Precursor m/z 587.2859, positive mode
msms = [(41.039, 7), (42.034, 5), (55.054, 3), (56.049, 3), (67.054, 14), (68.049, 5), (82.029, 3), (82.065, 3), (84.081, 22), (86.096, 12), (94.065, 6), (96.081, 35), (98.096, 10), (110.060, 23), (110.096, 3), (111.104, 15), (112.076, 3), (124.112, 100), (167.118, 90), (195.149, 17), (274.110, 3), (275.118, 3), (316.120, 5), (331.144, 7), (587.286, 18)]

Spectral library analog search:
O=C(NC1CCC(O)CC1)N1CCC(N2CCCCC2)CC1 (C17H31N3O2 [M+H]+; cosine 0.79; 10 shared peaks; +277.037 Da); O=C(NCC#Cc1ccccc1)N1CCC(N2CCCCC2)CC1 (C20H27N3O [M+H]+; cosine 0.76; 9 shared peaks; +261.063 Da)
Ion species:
[M+H]+
What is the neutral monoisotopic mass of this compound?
586.2791
Molecular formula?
C33H38N4O6
Peak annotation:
167.118 C9H15N2O+; 124.112 C8H14N+; 110.060 C6H8NO+; 96.081 C6H10N+; 84.081 C5H10N+
Diagnostic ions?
84.081 = tetrahydropyridinium (piperidine type)
Assign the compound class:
Camptothecins
Natural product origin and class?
Alkaloids / Tryptophan alkaloids
Annotation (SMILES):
N1(C(=O)Oc2ccc3nc4c(c(CC)c3c2)Cn2c-4cc3c(c2=O)COC(=O)C3(O)CC)CCC(N2CCCCC2)CC1
Exam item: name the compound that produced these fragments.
irinotecan
MS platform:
Orbitrap ID-X, MSn scans merged into one pseudo-MS2
Energy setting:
NCE 20/40/45/60 merged
